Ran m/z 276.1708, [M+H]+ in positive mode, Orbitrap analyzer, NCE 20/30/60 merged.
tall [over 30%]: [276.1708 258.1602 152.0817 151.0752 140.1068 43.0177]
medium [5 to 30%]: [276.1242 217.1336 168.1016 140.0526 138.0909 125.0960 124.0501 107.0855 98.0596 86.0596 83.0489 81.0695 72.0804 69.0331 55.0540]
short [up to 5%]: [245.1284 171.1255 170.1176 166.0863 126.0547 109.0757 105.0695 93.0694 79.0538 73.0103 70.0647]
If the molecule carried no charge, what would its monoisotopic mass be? 275.1634
Which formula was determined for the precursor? C15H22N3O2+
Formula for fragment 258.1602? C15H20N3O+
Formula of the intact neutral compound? C15H21N3O2
RDBE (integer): 7
Functional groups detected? amide; furan; pyrazole
SMILES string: CCc1[nH]nc(NC(=O)c2cc(C(C)C)oc2C)c1C
